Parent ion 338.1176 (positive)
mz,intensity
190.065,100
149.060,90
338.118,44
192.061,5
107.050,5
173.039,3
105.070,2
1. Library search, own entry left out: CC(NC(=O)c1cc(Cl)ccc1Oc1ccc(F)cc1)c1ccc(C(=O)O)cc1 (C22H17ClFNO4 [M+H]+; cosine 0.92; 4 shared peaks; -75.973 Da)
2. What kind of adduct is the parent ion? [M+H]+
3. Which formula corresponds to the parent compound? C15H19N3O4S
4. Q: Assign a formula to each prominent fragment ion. 192.061 C9H10N3S+, 149.060 C9H9O2+, 107.050 C7H7O+
5. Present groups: carboxylic acid, sulfonamide, benzene ring, imidazole
6. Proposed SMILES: CC(C)n1cnc(S(=O)(=O)NCc2ccc(CC(=O)O)cc2)c1
7. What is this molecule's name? 2-(4-{[1-(propan-2-yl)-1H-imidazole-4-sulfonamido]methyl}phenyl)acetic acid
8. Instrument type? Bruker timsTOF Pro 2
9. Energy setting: 20 eV
10. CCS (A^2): 172.3
